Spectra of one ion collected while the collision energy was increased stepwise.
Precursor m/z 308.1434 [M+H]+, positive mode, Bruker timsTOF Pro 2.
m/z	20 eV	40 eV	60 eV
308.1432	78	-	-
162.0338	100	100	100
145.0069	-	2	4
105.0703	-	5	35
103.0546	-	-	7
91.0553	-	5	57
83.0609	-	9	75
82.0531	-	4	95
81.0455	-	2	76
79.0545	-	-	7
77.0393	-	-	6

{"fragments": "91.0553 C7H7+, 83.0609 C4H7N2+, 82.0531 C4H6N2+, 81.0455 C4H5N2+", "formula": "C15H21N3O2S", "smiles": "Cn1cnc(S(=O)(=O)NC(c2ccccc2)C(C)(C)C)c1"}
